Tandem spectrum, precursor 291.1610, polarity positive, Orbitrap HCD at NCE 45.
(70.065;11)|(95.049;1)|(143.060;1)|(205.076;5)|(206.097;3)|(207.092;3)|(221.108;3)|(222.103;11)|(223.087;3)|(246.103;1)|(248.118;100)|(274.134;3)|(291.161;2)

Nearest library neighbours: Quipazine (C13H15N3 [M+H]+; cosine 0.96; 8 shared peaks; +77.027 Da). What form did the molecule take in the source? [M+H]+. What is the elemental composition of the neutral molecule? C18H18N4. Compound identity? 4-phenyl-2-(piperazin-1-yl)quinazoline. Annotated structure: c1ccc(-c2nc(N3CCNCC3)nc3ccccc23)cc1.
